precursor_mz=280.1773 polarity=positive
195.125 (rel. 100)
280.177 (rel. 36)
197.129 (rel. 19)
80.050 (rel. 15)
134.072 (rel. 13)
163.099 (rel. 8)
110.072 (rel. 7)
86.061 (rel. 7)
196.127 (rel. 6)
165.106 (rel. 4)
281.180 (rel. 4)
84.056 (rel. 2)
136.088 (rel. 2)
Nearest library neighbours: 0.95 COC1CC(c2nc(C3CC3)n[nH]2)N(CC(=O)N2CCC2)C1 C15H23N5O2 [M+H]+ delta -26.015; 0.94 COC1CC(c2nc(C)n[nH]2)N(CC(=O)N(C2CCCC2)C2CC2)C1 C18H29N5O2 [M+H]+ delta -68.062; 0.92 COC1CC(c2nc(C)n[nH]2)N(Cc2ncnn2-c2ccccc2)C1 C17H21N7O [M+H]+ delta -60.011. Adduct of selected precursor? [M+H]+. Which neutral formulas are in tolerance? C13H21N5O2 (+1.8 ppm), C11H26N3O3P (-4.1 ppm), C12H26ClN3O2 (-4.8 ppm), C12H25NO6 (+6.6 ppm); 7 CHNOPSFCl formulas within 10 ppm. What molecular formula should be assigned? C13H21N5O2. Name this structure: N-cyclopropyl-2-[(2S,4R)-4-methoxy-2-(3-methyl-1H-1,2,4-triazol-5-yl)pyrrolidin-1-yl]acetamide. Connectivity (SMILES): COC1CC(c2nc(C)n[nH]2)N(CC(=O)NC2CC2)C1. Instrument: Bruker timsTOF Pro 2. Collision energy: stepped 20/40/60 eV. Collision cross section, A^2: 167.1.
